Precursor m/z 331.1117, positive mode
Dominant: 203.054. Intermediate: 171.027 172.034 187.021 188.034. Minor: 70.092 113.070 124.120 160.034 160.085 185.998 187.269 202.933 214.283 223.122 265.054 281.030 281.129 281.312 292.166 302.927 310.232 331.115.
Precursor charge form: [M+H]+
Chemical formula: C17H18N2O3S
Suggested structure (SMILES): c1cc(-c2ccc(OC)cc2)sc1CNC(=O)C1CCC(=O)N1
Instrument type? Bruker timsTOF Pro 2
Energy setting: stepped 20/40/60 eV
Collision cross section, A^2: 203.4
